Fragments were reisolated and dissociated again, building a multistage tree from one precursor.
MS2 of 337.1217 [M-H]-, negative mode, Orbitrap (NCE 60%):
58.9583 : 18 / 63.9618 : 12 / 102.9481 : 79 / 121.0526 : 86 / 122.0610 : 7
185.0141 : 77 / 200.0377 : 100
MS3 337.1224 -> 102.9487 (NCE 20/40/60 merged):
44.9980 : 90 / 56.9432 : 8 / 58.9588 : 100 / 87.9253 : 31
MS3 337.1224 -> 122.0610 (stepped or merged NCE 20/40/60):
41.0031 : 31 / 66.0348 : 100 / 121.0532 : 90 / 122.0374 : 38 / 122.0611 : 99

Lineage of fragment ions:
C16H21N2O4S- -(C9H13NO3S)-> C7H8NO-
{"formula": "C16H22N2O4S", "smiles": "COc1ccc(S(=O)(=O)NCCC(O)c2cccn2C)c(C)c1"}
